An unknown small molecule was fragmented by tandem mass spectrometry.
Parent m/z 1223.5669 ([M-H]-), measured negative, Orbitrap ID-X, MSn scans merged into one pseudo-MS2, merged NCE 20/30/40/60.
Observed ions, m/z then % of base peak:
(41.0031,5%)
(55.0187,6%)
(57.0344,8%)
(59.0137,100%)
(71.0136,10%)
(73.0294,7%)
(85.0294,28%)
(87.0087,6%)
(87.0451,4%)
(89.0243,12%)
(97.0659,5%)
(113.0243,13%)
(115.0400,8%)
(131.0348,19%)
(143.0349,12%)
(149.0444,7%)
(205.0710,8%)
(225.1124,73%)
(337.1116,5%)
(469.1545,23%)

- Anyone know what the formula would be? C57H92O28
- SMILES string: CC1OC(OC2C(OC(=O)C34CCC(C)(C)CC3C3=CCC5C6(C)CC(O)C(OC7OC(CO)C(O)C(O)C7O)C(C)(CO)C6C(O)CC5(C)C3(C)CC4O)OCC(O)C2O)C(O)C(O)C1OC1OCC(O)C(OC2OCC(O)(CO)C2O)C1O
- Compound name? Butyroside B
- Which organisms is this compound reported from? Diploknema butyracea
